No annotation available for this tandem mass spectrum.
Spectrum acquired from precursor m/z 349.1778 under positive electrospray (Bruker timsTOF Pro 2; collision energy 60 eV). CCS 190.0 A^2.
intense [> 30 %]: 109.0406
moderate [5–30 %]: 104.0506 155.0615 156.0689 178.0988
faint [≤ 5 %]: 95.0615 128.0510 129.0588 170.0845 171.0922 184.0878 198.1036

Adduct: [M+H]+
Formula: C19H20N6O
Smiles: Cn1nccc1C(=O)N1CCN(c2ccnc(-c3ccccc3)n2)CC1
